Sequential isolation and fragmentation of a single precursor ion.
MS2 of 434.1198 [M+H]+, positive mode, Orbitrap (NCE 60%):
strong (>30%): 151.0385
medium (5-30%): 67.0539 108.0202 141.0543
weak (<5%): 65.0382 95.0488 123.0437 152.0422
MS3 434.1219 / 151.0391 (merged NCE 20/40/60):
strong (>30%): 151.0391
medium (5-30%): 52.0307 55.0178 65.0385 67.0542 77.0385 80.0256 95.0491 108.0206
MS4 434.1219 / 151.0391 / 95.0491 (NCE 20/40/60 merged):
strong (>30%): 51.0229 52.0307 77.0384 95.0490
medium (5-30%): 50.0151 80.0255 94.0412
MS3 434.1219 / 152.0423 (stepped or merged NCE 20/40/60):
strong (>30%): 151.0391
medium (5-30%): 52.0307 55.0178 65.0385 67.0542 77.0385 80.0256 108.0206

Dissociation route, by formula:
C22H19F3NO5+, minus C14H12F3NO2 gives C8H7O3+, minus C2O2 gives C6H7O+
Q: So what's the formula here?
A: C22H18F3NO5
Q: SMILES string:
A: FC(F)(F)c1ccc(Oc2cccc(OC)c2)c(NC(=O)c2ccc(O)c(OC)c2)c1
Q: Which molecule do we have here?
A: 4-hydroxy-3-methoxy-N-[2-(3-methoxyphenoxy)-5-(trifluoromethyl)phenyl]benzamide
